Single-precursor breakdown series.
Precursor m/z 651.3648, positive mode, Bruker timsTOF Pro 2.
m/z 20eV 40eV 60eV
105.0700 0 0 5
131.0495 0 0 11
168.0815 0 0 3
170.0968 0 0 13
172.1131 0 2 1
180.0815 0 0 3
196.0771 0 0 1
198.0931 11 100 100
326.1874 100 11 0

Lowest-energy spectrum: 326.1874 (C19H24N3O2+) on top. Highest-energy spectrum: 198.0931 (C13H12NO+) on top.
What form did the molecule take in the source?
[2M+H]+
For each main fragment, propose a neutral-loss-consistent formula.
326.1874 C19H24N3O2+; 198.0931 C13H12NO+; 170.0968 C12H12N+
Q: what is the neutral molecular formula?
C19H23N3O2
Any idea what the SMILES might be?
CC1NC(=O)CCC1NC(=O)c1cccn1CCc1ccccc1
Chemical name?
N-(2-methyl-6-oxopiperidin-3-yl)-1-(2-phenylethyl)-1H-pyrrole-2-carboxamide
